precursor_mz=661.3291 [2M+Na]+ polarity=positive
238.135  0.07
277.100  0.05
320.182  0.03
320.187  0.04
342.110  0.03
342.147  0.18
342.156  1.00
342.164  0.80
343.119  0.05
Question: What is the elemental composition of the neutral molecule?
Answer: C17H22FN3O2
Question: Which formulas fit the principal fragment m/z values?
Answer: 238.135 C12H17FN3O+
Question: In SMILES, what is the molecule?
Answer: CC1(C)CC(C(=O)NCCc2nc3cc(F)ccc3[nH]2)CCO1
Question: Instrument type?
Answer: Bruker timsTOF Pro 2
Question: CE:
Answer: 20/40/60 eV combined
